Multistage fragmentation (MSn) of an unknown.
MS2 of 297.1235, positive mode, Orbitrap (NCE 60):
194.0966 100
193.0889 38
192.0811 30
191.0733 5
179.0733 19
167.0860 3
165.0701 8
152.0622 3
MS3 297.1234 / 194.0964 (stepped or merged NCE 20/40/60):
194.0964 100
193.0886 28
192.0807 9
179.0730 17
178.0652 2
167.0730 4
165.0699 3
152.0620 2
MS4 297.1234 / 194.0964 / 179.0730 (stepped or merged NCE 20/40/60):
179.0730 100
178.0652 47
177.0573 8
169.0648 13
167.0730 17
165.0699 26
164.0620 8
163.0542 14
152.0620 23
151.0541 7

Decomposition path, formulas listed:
C17H17N2O3+, minus C3H5NO3 gives C14H12N+, minus CH3 gives C13H9N+
adduct	[M+H]+
formula	C17H16N2O3
class	Organoheterocyclic compounds > Benzazepines > Dibenzazepines
smiles	CC(=O)OC1Cc2ccccc2N(C(N)=O)c2ccccc21
name	Eslicarbazepine acetate
